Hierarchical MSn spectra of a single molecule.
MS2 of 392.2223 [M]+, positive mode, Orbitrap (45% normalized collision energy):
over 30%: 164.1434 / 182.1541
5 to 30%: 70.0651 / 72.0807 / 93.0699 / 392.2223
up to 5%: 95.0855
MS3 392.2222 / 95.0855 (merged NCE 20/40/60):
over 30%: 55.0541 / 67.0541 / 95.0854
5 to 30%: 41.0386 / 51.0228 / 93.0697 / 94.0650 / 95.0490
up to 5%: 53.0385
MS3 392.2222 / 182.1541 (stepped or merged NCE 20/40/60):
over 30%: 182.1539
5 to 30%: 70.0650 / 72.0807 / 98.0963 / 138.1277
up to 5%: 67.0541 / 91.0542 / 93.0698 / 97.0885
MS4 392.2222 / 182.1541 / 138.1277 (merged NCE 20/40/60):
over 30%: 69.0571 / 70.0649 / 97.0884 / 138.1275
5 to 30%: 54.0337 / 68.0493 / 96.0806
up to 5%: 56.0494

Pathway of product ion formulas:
C25H30NO3+, minus C18H19NO3 gives C7H11+
C25H30NO3+, minus C14H10O2 gives C11H20NO+, minus C2H4O gives C9H16N+
1. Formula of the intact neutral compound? C25H30NO3+
2. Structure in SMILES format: O=C(OC1CC2CCC(C1)[N+]21CCCC1)C(O)(c1ccccc1)c1ccccc1
3. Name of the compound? Trospium
